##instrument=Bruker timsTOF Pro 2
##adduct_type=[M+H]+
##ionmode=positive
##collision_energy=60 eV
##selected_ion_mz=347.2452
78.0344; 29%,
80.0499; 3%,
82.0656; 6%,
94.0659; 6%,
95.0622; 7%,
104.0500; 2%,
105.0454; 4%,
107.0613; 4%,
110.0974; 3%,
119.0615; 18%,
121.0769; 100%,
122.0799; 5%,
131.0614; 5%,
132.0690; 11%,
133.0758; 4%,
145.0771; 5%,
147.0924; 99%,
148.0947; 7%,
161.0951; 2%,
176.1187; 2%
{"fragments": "147.0924 C9H11N2+, 121.0769 C7H9N2+, 78.0344 C5H4N+", "formula": "C19H30N4O2", "smiles": "CCOCC1CCN(C(=O)CN2CCN(c3ccccn3)CC2)CC1", "name": "1-[4-(ethoxymethyl)piperidin-1-yl]-2-[4-(pyridin-2-yl)piperazin-1-yl]ethan-1-one"}
